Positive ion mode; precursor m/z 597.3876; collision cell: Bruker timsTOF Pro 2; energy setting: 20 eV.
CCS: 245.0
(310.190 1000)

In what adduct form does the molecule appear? [2M+Na]+
So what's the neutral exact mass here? 287.1998
Based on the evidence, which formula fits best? C17H25N3O
Formula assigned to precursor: C34H50N6NaO2+
